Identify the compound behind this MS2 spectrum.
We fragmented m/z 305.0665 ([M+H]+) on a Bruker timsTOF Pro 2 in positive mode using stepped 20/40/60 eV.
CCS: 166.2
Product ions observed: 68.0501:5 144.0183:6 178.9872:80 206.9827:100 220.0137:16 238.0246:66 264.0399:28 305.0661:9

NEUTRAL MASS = 304.0590
PRECURSOR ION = C13H13ClF3N2O+
FRAGMENTS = 264.0399 C11H10ClF3NO+; 238.0246 C9H8ClF3NO+; 220.0137 C9H6ClF3N+; 206.9827 C8H3ClF3O+; 178.9872 C7H3ClF3+
FORMULA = C13H12ClF3N2O
RDBE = 7
GROUPS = amide, nitrile, benzene ring, trifluoromethyl, aryl chloride
SMILES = CC(CC#N)N(C)C(=O)c1cc(Cl)cc(C(F)(F)F)c1
